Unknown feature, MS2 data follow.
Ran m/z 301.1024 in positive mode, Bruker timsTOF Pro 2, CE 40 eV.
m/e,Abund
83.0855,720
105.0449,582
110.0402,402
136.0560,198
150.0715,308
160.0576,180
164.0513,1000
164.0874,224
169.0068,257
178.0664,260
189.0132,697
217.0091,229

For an [M+H]+ ion, the uncharged species has mass 301.1024 - 1.0073 = 300.0951 Da.
Accurate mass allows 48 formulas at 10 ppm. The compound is C13H17FN2O3S (+2.4 ppm, 6 rings plus double bonds).
Interpretation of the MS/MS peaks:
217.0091 C7H6FN2O3S+, loss of C6H12
189.0132 C6H6FN2O2S+, loss of C7H12O
178.0664 C10H9FNO+, loss of C3H9NO2S
169.0068 C6H5N2O2S+, loss of C7H13FO
164.0874 C10H11FN+, loss of C3H7NO3S
164.0513 C9H7FNO+, loss of C4H11NO2S
150.0715 C9H9FN+, loss of C4H9NO3S
110.0402 C6H5FN+, loss of C7H13NO3S
83.0855 C6H11+, loss of C7H7FN2O3S
The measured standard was N-(4-fluoro-3-sulfamoylphenyl)-2,4-dimethylpent-4-enamide (C13H17FN2O3S), SMILES C=C(C)CC(C)C(=O)Nc1ccc(F)c(S(N)(=O)=O)c1.
